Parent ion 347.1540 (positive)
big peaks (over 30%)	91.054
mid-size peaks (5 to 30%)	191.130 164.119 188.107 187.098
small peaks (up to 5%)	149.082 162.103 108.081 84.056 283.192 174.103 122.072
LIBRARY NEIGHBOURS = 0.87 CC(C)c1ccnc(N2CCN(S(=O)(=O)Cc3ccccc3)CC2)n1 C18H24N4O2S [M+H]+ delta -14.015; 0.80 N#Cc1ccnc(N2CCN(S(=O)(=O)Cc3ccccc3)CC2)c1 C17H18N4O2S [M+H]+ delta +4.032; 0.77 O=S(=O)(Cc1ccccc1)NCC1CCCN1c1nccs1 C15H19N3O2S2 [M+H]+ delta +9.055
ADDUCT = [M+H]+
FORMULA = C17H22N4O2S
GROUPS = sulfonamide; benzene ring; pyrrolidine
SMILES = Cc1n[nH]c(C2CN(S(=O)(=O)Cc3ccccc3)CC2C2CC2)n1
INSTRUMENT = Bruker timsTOF Pro 2
COLLISION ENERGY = 40 eV
CCS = 180.8
